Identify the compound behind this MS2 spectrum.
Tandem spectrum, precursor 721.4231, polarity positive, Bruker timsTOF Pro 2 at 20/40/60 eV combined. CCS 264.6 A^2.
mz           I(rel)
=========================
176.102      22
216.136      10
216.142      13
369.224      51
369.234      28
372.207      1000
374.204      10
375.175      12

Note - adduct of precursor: [2M+Na]+
Molecular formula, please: C19H28FN3O2
Suggested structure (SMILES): CCCCC(=O)N1CCC(CN(C)C(C(N)=O)c2ccc(F)cc2)C1
